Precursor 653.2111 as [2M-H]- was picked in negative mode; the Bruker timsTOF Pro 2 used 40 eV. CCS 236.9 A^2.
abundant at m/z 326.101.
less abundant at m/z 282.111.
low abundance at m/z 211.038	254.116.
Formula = C16H16F3NO3
Smiles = O=C(O)C1CCCN1C(=O)C1CC1c1ccc(C(F)(F)F)cc1
Name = (2R)-1-{2-[4-(trifluoromethyl)phenyl]cyclopropanecarbonyl}pyrrolidine-2-carboxylic acid
